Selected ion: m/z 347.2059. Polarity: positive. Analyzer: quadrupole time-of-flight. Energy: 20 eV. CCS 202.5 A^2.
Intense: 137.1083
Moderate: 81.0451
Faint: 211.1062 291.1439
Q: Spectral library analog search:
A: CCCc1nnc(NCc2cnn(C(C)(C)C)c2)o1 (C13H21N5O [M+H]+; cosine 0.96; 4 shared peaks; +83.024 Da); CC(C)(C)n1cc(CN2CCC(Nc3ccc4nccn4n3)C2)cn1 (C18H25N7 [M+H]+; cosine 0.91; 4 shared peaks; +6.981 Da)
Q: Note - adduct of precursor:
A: [M+H]+
Q: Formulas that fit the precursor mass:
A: C11H23FN10O2 (-0.9 ppm), C16H25F3N4O (+1.7 ppm), C18H34O2S2 (-4.0 ppm); 30 CHNOPSFCl formulas within 10 ppm
Q: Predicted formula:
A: C16H25F3N4O
Q: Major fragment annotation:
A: 81.0451 C4H5N2+
Q: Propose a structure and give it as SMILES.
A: N1(C(C)=O)CC(NCc2cnn(C(C)(C)C)c2)CCC1C(F)(F)F
Q: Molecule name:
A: 1-(5-{[(1-tert-butyl-1H-pyrazol-4-yl)methyl]amino}-2-(trifluoromethyl)piperidin-1-yl)ethan-1-one
